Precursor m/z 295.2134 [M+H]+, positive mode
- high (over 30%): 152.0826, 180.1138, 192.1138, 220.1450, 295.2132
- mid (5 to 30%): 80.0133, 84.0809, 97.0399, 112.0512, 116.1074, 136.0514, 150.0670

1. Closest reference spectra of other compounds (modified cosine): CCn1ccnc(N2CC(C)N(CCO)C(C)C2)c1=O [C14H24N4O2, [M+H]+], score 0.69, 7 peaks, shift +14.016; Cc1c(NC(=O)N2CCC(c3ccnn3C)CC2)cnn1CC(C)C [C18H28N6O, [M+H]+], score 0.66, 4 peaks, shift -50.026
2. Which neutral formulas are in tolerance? C15H26N4O2 (+1.9 ppm), C12H27FN4O3 (-2.0 ppm), C14H30O6 (+6.4 ppm); 9 CHNOPSFCl formulas within 10 ppm
3. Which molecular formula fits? C15H26N4O2
4. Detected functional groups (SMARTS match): methoxy; tertiary amine; piperazine
5. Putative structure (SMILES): C1(C)CN(c2ccc(OCC)nn2)CC(C)N1CCOC
6. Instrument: Bruker timsTOF Pro 2
7. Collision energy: stepped 20/40/60 eV
8. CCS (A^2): 170.6
